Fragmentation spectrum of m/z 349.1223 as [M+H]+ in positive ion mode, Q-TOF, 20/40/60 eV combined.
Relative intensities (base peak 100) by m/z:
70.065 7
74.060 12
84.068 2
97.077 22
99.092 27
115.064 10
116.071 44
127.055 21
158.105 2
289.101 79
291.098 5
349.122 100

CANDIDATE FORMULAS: C17H20N2O4S (+1.9 ppm), C15H22F2N2OS2 (+2.5 ppm), C14H27ClF2OS2 (-2.8 ppm), C9H25ClN6O2S2 (-5.4 ppm), C9H19ClF2N6O4 (+7.4 ppm); 91 CHNOPSFCl formulas within 10 ppm
FORMULA: C17H20N2O4S
NAME: 3-[4-(naphthalene-2-sulfonyl)piperazin-1-yl]propanoic acid
SMILES: c1c(S(=O)(=O)N2CCN(CCC(=O)O)CC2)ccc2ccccc12
